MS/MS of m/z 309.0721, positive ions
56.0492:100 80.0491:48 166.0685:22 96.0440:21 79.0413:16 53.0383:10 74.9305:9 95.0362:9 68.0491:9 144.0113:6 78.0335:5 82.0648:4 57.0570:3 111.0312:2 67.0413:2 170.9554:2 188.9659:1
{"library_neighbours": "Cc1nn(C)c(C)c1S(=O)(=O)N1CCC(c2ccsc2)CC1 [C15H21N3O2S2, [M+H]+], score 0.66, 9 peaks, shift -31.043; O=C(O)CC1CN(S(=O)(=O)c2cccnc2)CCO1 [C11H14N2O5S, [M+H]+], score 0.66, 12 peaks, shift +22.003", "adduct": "[M+H]+", "neutral_mass": "308.0653", "candidate_formulas": "C13H18ClFO3S (-0.3 ppm), C14H16N2O2S2 (-1.6 ppm), C10H19ClF2O4S (-4.0 ppm); 41 CHNOPSFCl formulas within 5 ppm", "formula": "C14H16N2O2S2", "smiles": "O=S(=O)(c1cccnc1)N1CCC(c2ccsc2)CC1", "instrument": "Orbitrap ID-X", "collision_energy": "NCE 60"}
